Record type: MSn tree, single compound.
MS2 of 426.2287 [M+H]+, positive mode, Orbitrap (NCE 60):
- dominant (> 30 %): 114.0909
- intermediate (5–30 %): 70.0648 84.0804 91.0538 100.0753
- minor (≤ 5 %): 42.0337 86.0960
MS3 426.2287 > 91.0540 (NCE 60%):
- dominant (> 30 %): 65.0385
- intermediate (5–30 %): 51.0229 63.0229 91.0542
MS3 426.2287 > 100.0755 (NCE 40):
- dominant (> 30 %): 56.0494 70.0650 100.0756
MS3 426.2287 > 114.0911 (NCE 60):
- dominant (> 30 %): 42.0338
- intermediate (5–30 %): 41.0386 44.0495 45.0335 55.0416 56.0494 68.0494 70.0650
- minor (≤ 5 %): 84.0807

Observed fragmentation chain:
C26H28N5O+ -(C19H21N5O)-> C7H7+
C26H28N5O+ -(C21H18N4)-> C5H10NO+
C26H28N5O+ -(C20H16N4)-> C6H12NO+
Formula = C26H27N5O
Smiles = Cc1c(Cc2ccccc2)c(NCCN2CCOCC2)n2c(nc3ccccc32)c1C#N
Name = 2-benzyl-3-methyl-1-{[2-(morpholin-4-yl)ethyl]amino}pyrido[1,2-a]benzimidazole-4-carbonitrile
